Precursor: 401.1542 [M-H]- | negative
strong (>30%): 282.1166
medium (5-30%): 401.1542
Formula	C21H26N2O4S
Rdbe	10
Smiles	Cc1ccc(C)c(S(=O)(=O)NC2CCCC(OC(=O)Nc3ccccc3)C2)c1
Instrument	Orbitrap ID-X
Collision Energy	NCE 20%
